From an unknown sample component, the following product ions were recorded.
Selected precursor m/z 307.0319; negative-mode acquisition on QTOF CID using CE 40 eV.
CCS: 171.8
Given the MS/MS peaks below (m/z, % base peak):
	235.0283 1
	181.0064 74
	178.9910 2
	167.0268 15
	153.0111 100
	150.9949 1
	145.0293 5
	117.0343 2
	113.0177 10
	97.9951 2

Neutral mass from [M-H]-: 307.0319 + 1.0073 = 308.0392 Da.
Elemental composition C14H13ClN2O2S (+1.8 ppm, RDBE 9), picked from 88 formulas within 10 ppm.
My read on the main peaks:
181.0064 C9H6ClO2-, loss of C5H6N2S
167.0268 C9H8ClO-, loss of C5H4N2OS
153.0111 C8H6ClO-, loss of C6H6N2OS
145.0293 C9H5O2-, loss of C5H7ClN2S
113.0177 C4H5N2S-, loss of C10H7ClO2
The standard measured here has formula C14H13ClN2O2S and structure c1(C)cnc(NC(=O)C2COc3ccc(Cl)cc3C2)s1.
